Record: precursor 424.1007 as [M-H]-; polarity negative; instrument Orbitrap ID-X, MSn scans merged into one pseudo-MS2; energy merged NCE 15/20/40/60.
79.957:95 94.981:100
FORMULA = C18H23N3O5S2
FRAGMENTS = 79.957 O3S-
SMILES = COc1ccc(S(=O)(=O)N2CCCC2C(=O)NCc2csc(C)n2)cc1OC
NAME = 1-[(3,4-DIMETHOXYPHENYL)SULFONYL]-N-[(2-METHYL-1,3-THIAZOL-4-YL)METHYL]PROLINAMIDE
